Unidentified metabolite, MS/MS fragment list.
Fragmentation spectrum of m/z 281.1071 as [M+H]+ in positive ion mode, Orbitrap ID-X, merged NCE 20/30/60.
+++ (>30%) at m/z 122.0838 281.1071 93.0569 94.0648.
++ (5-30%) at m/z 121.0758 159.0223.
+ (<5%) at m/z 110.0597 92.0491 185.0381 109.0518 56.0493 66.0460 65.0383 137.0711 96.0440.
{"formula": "C12H16N4O2S", "name": "1-ethyl-N-methyl-N-(6-methylpyridin-2-yl)-1H-pyrazole-4-sulfonamide", "smiles": "CCn1cc(S(=O)(=O)N(C)c2cccc(C)n2)cn1"}
